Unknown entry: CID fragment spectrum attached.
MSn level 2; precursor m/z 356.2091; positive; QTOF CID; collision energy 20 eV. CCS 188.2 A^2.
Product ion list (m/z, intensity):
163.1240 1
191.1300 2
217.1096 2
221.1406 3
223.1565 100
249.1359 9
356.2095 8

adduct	[M+H]+
formula	C19H25N5O2
smiles	COCc1n[nH]c(C2CN(C(=O)c3[nH]ccc3C3CC3)CC2C2CC2)n1
